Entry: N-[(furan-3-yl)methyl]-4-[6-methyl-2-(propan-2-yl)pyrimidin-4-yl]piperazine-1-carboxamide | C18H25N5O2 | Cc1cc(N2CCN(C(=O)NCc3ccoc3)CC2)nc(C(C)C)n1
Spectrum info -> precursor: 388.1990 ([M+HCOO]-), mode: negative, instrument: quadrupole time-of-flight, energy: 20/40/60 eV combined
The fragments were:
150.103/25 C8H12N3-,164.118/4 C9H14N3-,190.123/3,219.161/100 C12H19N4-,342.192/41 C18H24N5O2-
Ion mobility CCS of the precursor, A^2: 206.6
